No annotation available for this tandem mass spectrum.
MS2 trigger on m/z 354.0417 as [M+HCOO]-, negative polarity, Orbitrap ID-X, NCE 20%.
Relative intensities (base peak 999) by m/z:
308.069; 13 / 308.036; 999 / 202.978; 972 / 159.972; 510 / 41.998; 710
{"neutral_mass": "309.0436", "precursor_ion": "C15H14Cl2N3O3-", "fragments": "308.036 C14H12Cl2N3O-; 202.978 C7H5Cl2N2O-; 159.972 C6H4Cl2N-; 41.998 CNO-", "neutral_losses": "CH2O2 (formic acid from the adduct) to 308.036", "diagnostic_ions": "41.998 = cyanate", "formula": "C14H13Cl2N3O", "rdbe": "9", "groups": "urea, benzene ring, pyridine, aryl chloride", "smiles": "O=C(NCCc1ccncc1)Nc1ccc(Cl)c(Cl)c1"}
